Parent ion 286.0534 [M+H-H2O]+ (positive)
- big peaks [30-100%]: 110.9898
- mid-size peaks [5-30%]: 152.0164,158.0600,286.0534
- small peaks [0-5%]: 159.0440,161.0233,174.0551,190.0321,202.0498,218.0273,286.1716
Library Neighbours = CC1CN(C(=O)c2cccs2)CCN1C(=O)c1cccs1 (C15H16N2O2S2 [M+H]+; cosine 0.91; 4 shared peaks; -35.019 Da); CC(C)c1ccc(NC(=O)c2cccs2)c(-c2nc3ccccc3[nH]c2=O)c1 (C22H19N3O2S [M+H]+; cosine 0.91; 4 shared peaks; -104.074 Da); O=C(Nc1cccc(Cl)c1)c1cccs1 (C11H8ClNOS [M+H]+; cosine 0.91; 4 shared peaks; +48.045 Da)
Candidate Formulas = C7H15ClFN5O3S (-0.4 ppm), C15H13NO4S (+0.5 ppm), C10H8F3N5O3 (-4.1 ppm), C17H15Cl2N (-4.8 ppm); 27 CHNOPSFCl formulas within 5 ppm
Formula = C15H13NO4S
Precursor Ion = C15H12NO3S+
Fragments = 202.0498 C11H8NO3+; 161.0233 C9H5O3+; 158.0600 C10H8NO+; 152.0164 C7H6NOS+; 110.9898 C5H3OS+
Smiles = O=C(NCC(O)c1ccc(-c2ccco2)o1)c1cccs1
Instrument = Orbitrap ID-X
Collision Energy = 15% (normalized)
